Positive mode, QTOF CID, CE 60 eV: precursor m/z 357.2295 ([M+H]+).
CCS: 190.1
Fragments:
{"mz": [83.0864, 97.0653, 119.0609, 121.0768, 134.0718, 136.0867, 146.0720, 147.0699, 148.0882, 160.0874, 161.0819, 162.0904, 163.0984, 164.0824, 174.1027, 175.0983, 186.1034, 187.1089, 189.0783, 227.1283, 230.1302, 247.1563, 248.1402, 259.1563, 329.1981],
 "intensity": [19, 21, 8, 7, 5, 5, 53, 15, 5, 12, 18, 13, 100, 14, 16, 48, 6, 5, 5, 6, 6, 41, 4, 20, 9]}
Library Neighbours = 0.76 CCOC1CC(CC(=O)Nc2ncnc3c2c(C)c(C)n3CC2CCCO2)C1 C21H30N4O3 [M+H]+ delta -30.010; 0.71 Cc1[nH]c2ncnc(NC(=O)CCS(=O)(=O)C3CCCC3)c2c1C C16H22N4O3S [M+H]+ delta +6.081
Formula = C20H28N4O2
Smiles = CCC1(C(=O)Nc2ncnc3c2c(C)c(C)n3CC2CCCO2)CCC1
